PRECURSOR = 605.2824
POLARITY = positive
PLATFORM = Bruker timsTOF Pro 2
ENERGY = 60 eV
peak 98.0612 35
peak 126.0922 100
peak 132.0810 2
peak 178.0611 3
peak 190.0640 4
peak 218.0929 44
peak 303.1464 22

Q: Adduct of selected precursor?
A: [2M+H]+
Q: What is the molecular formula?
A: C15H18N4O3
Q: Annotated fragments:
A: 218.0929 C11H12N3O2+; 126.0922 C7H12NO+; 98.0612 C5H8NO+
Q: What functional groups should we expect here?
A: lactam; nitrile; pyrimidine
Q: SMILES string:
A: N#Cc1cn(C2CC2)c(=O)n(CCCN2CCCC2=O)c1=O
